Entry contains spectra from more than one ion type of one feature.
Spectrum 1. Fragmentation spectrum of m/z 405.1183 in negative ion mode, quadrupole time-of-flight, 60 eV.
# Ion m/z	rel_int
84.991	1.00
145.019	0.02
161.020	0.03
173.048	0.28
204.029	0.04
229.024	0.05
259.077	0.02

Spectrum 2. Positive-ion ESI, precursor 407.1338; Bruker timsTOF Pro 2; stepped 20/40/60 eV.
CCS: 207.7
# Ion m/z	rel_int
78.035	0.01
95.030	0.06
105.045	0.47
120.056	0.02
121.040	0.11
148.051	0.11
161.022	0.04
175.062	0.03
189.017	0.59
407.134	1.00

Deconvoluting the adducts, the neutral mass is 406.1256 from 405.1183 as [M-H]-, 406.1265 from 407.1338 as [M+H]+.
Assigned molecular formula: C19H17F3N4O3. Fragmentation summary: from the [M+H]+ precursor, 189.017 C8H4F3O2+; 161.022 C7H4F3O+. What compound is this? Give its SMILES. CC(C)C(NC(=O)c1ccc(OC(F)(F)F)cc1)c1nc(-c2ccncc2)no1.
